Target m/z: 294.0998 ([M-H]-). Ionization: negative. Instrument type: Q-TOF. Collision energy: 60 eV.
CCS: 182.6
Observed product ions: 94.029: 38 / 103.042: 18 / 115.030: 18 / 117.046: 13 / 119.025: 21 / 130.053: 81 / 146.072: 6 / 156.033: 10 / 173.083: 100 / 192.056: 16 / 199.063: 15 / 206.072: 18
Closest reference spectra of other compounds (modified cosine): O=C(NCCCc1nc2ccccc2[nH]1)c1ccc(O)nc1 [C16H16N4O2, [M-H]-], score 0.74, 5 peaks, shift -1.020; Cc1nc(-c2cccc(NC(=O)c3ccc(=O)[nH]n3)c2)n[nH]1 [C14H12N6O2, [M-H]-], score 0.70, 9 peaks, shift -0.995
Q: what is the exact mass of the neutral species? 295.1069
What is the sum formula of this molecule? C15H13N5O2
What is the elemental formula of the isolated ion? C15H12N5O2-
Which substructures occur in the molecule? amide, benzene ring, pyridine
Resolved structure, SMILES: Cc1nc(-c2cccc(NC(=O)c3cccnc3O)c2)n[nH]1
